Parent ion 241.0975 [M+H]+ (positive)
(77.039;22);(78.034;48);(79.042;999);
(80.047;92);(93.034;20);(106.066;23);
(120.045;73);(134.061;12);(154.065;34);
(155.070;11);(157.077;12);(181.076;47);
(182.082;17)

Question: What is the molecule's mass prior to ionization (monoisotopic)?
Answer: 240.0899
Question: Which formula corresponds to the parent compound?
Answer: C14H12N2O2
Question: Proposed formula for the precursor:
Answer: C14H13N2O2+
Question: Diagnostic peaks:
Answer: 77.039 = phenyl
Question: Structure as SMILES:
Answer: O=C(c1ccncc1)N1CCOc2ccccc21
Question: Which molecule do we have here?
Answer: 4-(pyridine-4-carbonyl)-3,4-dihydro-2H-1,4-benzoxazine
Question: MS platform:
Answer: Bruker timsTOF Pro 2
Question: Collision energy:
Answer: 60 eV
Question: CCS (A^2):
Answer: 155.1
